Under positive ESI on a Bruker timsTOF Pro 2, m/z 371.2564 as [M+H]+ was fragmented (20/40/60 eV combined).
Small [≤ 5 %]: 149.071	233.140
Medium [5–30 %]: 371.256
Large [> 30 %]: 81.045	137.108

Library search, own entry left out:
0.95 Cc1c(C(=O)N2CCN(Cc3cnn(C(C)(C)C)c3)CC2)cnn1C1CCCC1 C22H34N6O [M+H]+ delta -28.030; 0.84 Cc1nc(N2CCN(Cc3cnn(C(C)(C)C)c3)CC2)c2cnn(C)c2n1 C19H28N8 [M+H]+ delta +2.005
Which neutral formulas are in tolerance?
C17H31FN6O2 (-0.3 ppm), C22H33F3O (+2.1 ppm), C19H35ClN4O (-2.2 ppm), C20H30N6O (+2.7 ppm), C22H36F2S (-3.9 ppm); 26 CHNOPSFCl formulas within 10 ppm
What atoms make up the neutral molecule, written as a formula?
C20H30N6O
Main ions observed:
233.140 C12H17N4O+, 137.108 C8H13N2+, 81.045 C4H5N2+
Proposed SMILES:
CC(C)(C)n1cc(CN2CCN(C(=O)c3[nH]nc4c3CCCC4)CC2)cn1
Compound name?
3-{4-[(1-tert-butyl-1H-pyrazol-4-yl)methyl]piperazine-1-carbonyl}-4,5,6,7-tetrahydro-2H-indazole
